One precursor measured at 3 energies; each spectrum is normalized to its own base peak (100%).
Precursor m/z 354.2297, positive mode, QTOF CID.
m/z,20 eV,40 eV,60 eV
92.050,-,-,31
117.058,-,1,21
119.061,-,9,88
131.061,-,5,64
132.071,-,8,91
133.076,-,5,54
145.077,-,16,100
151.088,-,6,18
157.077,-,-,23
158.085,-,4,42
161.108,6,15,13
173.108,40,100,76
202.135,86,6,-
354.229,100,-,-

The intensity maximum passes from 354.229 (C20H28N5O+) at low energy to 145.077 (C9H9N2+) at high energy.
{"adduct": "[M+H]+", "fragments": "202.135 C12H16N3+, 173.108 C11H13N2+, 161.108 C10H13N2+, 158.085 C10H10N2+, 157.077 C10H9N2+, 151.088 C8H11N2O+, 145.077 C9H9N2+, 133.076 C8H9N2+", "formula": "C20H27N5O", "smiles": "CCCn1c(CNCC2CCOC2c2ccnn2C)nc2ccccc21"}
